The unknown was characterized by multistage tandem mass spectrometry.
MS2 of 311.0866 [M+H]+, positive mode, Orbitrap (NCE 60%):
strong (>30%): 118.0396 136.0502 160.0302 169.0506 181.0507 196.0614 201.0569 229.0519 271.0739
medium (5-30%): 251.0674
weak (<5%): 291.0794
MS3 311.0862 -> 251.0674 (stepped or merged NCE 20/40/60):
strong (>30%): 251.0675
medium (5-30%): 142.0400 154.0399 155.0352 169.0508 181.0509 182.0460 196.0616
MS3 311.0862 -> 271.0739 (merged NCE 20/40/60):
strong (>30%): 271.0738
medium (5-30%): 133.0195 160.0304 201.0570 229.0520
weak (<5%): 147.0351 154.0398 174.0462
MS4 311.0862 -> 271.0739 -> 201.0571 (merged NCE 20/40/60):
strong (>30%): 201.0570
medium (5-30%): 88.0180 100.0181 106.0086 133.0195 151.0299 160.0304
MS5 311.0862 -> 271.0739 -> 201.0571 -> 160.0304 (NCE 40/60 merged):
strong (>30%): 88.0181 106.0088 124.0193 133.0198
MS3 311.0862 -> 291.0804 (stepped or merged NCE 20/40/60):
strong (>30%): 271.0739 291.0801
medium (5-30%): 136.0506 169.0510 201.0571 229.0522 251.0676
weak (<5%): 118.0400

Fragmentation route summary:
C12H10F3N6O+ -(F3H3)-> C12H7N6O+
C12H10F3N6O+ -(F2H2)-> C12H8FN6O+
C12H10F3N6O+ -(FH)-> C12H9F2N6O+
1. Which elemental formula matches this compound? C12H9F3N6O
2. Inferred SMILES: Cn1cc(NC(=O)c2ccc3nncn3c2)c(C(F)(F)F)n1
